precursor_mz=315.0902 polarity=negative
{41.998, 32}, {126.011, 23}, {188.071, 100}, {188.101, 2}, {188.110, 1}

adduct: [M-H]-
candidate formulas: C17H17ClN2O2 (-1.2 ppm), C14H20O6S (-1.8 ppm), C12H17ClF4N2O (+2.9 ppm), C10H17ClN8S (-3.4 ppm); 27 CHNOPSFCl formulas within 5 ppm
formula: C17H17ClN2O2
groups: alcohol; urea; benzene ring; aryl chloride
smiles: c1(NC(=O)NCC2(O)CCc3ccccc32)ccccc1Cl
instrument: Orbitrap ID-X
collision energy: NCE 20
